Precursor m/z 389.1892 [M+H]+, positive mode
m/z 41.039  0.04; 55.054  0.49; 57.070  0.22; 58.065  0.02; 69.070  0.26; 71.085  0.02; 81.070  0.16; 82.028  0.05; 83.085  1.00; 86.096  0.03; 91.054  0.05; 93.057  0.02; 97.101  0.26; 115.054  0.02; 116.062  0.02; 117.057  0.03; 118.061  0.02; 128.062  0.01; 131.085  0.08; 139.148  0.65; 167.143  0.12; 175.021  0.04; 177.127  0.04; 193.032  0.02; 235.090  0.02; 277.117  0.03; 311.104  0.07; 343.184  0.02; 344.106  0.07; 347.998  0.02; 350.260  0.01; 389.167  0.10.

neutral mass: 388.1821
formula: C21H28N2O3S
fragments: 167.143 C11H19O+; 139.148 C10H19+; 97.101 C7H13+; 83.085 C6H11+; 81.070 C6H9+; 69.070 C5H9+; 57.070 C4H9+; 55.054 C4H7+
diagnostic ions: 57.070 = butyl cation
name: 4-butyl-N'-naphthalen-2-ylsulfonylcyclohexane-1-carbohydrazide
smiles: CCCCC1CCC(C(=O)NNS(=O)(=O)c2ccc3ccccc3c2)CC1
instrument: Orbitrap ID-X, MSn scans merged into one pseudo-MS2
collision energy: stepped or merged NCE 15/20/30/40/60
